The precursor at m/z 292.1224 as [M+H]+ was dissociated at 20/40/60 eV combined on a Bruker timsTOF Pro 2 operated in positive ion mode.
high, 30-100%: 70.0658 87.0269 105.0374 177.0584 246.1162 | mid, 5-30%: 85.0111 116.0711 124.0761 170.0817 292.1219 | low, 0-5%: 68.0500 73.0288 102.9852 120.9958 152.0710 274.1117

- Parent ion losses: CH2O2 (formic acid (or H2O + CO)) to 246.1162
- Proposed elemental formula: C12H21NO5S
- Structure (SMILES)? CC(C)CS(=O)(=O)CCC(=O)N1CCCC1C(=O)O
